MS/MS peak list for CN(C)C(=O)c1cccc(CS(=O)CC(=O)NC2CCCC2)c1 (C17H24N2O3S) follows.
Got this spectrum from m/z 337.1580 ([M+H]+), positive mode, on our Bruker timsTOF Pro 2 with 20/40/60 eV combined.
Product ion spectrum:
Ion m/z,INTENSITY,label
163.100,100,C10H13NO+
119.049,42,C8H7O+
91.054,29,C7H7+
337.159,27,C17H25N2O3S+
118.042,26,C8H6O+
90.047,19,C7H6+
162.092,12,C10H12NO+
72.045,9,C3H6NO+
149.006,4,C8H5OS+
89.039,4,C7H5+
194.064,4,C10H12NOS+
180.103,3,
CCS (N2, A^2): 174.7
